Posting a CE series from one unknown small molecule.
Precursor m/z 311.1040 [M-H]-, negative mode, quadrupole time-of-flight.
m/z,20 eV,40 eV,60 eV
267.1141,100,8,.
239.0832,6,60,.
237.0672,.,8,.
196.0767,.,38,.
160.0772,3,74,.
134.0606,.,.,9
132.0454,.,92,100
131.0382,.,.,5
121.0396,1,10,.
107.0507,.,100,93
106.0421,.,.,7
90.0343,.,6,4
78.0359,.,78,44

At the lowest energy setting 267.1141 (C16H15N2O2-) is the base peak; at the highest, 132.0454 (C8H6NO-) is.
{"fragments": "267.1141 C16H15N2O2-, 239.0832 C14H11N2O2-, 160.0772 C10H10NO-, 132.0454 C8H6NO-, 121.0396 C6H5N2O-, 107.0507 C7H7O-, 78.0359 C5H4N-", "formula": "C17H16N2O4", "smiles": "Cc1cccc2c1OCCC2NC(=O)c1cccc(C(=O)O)n1"}
